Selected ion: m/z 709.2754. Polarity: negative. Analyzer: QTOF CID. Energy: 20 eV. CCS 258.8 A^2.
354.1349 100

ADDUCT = [2M-H]-
FORMULA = C20H21NO5
FRAGMENTS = 354.1349 C20H20NO5-
